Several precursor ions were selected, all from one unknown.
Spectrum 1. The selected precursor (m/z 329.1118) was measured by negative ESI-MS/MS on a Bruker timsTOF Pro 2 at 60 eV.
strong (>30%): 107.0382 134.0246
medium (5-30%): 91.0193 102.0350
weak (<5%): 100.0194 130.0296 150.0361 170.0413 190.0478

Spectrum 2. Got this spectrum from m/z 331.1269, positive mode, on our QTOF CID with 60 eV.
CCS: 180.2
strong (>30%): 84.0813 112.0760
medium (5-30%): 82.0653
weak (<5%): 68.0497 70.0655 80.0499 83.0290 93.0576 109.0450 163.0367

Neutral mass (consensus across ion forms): 330.1191 from 329.1118 as [M-H]-; 330.1196 from 331.1269 as [M+H]+
Formula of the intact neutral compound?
C15H17F3N2O3
Interpreted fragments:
from the [M-H]- precursor, 150.0361 C8H5FNO-, 134.0246 C7H4NO2-, 107.0382 C6H5NO-, 102.0350 C7H4N-, 91.0193 C6H3O-
Can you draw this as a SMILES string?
CN1C(=O)CCCC1C(=O)Nc1cccc(OCC(F)(F)F)c1
